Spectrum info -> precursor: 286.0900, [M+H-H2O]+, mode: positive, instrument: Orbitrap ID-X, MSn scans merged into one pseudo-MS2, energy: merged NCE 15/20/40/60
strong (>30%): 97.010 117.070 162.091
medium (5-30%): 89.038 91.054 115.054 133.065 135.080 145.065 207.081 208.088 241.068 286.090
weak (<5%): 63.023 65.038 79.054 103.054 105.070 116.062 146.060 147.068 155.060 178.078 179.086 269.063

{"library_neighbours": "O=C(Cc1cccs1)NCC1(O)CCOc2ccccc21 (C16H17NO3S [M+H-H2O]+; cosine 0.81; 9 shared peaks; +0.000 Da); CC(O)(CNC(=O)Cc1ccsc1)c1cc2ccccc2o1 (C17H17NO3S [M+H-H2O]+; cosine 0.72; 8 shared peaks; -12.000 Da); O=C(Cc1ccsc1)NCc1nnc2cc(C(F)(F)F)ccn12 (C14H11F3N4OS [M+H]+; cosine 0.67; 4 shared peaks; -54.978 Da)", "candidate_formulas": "C6H13ClF3N9 (-0.5 ppm), C7H19FN5O3PS (+0.9 ppm), C16H17NO3S (+1.2 ppm); 21 CHNOPSFCl formulas within 5 ppm", "formula": "C16H17NO3S", "fragments": "162.091 C10H12NO+, 117.070 C9H9+, 97.010 C5H5S+", "diagnostic_ions": "91.054 = benzyl/tropylium", "smiles": "O=C(Cc1ccsc1)NCC(O)c1ccc2c(c1)CCO2"}
